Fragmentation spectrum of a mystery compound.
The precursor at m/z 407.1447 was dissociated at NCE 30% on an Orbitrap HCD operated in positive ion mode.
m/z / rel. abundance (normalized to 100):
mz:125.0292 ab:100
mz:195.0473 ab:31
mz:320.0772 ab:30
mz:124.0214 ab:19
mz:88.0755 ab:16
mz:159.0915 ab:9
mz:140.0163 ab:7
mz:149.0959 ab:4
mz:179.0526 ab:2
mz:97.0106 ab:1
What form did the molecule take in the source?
[M+H]+
Anyone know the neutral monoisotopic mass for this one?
406.1385
Formula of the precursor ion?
C20H27N2O3S2+
Product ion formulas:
320.0772 C16H18NO2S2+, 195.0473 C10H11O2S+, 125.0292 C6H7NS+, 124.0214 C6H6NS+, 88.0755 C4H10NO+
Annotation, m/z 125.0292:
C6H7NS+
Which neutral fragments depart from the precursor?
C4H9NO (morpholine) to 320.0772
Deduce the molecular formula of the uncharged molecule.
C20H26N2O3S2
Index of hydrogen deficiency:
9
Does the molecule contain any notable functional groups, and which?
tertiary amine; sulfonamide; benzene ring; morpholine; thiophene
Deduced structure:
O=S(=O)(NCC(c1cccs1)N1CCOCC1)c1ccc2c(c1)CCCC2
